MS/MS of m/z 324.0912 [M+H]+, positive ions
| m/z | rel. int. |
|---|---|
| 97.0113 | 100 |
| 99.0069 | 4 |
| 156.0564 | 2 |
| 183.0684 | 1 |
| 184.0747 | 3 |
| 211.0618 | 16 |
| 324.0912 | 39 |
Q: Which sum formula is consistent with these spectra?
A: C16H13N5OS
Q: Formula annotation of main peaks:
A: 211.0618 C11H7N4O+; 97.0113 C5H5S+
Q: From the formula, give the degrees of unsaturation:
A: 13
Q: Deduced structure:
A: N#Cc1cnn(-c2ccc(C(=O)NCc3ccsc3)cc2)c1N
Q: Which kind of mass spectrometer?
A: Bruker timsTOF Pro 2
Q: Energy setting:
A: 20/40/60 eV combined
Q: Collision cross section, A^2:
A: 191.6
